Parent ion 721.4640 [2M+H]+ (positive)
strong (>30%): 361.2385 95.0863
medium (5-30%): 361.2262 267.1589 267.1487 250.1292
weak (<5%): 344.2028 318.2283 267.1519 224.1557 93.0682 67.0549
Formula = C18H28N6O2
Precursor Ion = C36H57N12O4+
Fragments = 318.2283 C17H28N5O+; 250.1292 C11H16N5O2+; 95.0863 C7H11+; 93.0682 C7H9+; 67.0549 C5H7+
Groups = tertiary amine, urea, pyrrolidine, pyrimidine
Smiles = CN(Cc1cc(=O)[nH]c(N)n1)C1CCN(C(=O)NC(C2CC2)C2CC2)C1
Instrument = Bruker timsTOF Pro 2
Collision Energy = 60 eV
Ccs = 284.4
